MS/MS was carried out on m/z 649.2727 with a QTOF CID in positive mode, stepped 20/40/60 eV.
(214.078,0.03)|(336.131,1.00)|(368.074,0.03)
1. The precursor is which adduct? [2M+Na]+
2. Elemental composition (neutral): C17H19N3O3
3. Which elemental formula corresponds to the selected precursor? C34H38N6NaO6+
4. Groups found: amide, benzene ring, pyrazole
5. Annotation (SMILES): Cc1cnn(CC(=O)NCC2(c3ccc4c(c3)OCO4)CC2)c1
